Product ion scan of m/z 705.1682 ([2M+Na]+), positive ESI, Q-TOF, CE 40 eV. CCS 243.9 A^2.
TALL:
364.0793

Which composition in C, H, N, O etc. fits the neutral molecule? C16H17F2NO3S.
